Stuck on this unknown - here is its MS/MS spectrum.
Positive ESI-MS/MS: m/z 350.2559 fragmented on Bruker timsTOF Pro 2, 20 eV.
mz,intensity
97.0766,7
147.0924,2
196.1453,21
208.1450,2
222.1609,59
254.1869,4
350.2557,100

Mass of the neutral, [M+H]+ basis: 350.2559 - 1.0073 = 349.2486 Da
Tolerance 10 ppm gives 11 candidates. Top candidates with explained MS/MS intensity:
C15H32FN5O3 -0.8 ppm, 98%
C18H31N5O2 +2.4 ppm, 100%
C13H29F2N9 -7.9 ppm, 98%
C16H30F3N5 +9.4 ppm, 98%
Fragment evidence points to C18H31N5O2; deviation +2.4 ppm, 6 rings plus double bonds.
Peak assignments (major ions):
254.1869 C13H24N3O2+, loss of C5H8N2
222.1609 C12H20N3O+, loss of C6H12N2O
196.1453 C10H18N3O+, loss of C8H14N2O
97.0766 C5H9N2+, loss of C13H23N3O2
Fragment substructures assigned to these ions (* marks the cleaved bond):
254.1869 *C1CC(OC)CN1CCC(=O)N1CCN(C)CC1
222.1609 *CCN1CC(OC)CC1c1nc(C)c(C)[nH]1
196.1453 *N1CC(OC)CC1c1nc(C)c(C)[nH]1
Identified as COC1CC(c2nc(C)c(C)[nH]2)N(CCC(=O)N2CCN(C)CC2)C1 (molecular formula C18H31N5O2).
Chiral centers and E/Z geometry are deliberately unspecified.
